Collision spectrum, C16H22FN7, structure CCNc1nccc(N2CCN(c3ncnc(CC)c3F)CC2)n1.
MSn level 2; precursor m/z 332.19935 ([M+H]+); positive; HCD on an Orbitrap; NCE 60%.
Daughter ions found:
DOMINANT (above 30% of base peak): 194.10855 [C10H13FN3+]; 168.09286 [C8H11FN3+]; 165.11316 [C8H13N4+]; 137.08183 [C6H9N4+]
INTERMEDIATE (5-30%): 191.12888 [C10H15N4+]; 179.08511; 163.09757 [C8H11N4+]; 153.06924; 125.05053 [C6H6FN2+]; 95.05998; 94.03958 [C4H4N3+]; 44.04929 [C2H6N+]
